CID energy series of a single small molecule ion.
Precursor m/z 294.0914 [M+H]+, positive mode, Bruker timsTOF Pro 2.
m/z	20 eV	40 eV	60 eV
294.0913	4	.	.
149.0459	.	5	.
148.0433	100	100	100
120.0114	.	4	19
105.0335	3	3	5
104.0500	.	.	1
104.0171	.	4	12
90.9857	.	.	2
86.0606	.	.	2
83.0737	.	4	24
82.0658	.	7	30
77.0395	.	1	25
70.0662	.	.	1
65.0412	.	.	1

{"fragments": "148.0433 C5H10NO2S+, 120.0114 C3H6NO2S+, 104.0171 C3H6NOS+, 83.0737 C5H9N+, 82.0658 C5H8N+, 77.0395 C6H5+", "formula": "C13H15N3O3S", "smiles": "O=S1(=O)CCN(Cc2noc(-c3ccccc3)n2)CC1"}
